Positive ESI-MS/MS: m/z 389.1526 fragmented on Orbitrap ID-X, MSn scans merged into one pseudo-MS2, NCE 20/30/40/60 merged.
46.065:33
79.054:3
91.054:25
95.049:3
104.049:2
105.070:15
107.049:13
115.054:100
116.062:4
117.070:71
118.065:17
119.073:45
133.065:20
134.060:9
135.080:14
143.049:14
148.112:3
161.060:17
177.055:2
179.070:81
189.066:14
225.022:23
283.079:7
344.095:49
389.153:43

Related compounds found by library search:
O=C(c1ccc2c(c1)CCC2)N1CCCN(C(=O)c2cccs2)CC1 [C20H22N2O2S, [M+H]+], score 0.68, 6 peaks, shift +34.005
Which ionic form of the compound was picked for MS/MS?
[M+H]+
Candidate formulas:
C20H24N2O4S (-0.9 ppm), C13H21F5N6S (-4.0 ppm), C20H21FN2O5 (+4.8 ppm); 63 CHNOPSFCl formulas within 5 ppm
What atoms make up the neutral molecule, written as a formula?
C20H24N2O4S
What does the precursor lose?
C2H7N (dimethylamine or ethylamine) to 344.095
Which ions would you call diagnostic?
91.054 = benzyl/tropylium
Annotation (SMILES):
CN(C)C(CNS(=O)(=O)c1cc(C(=O)O)cc2c1CCC2)c1ccccc1
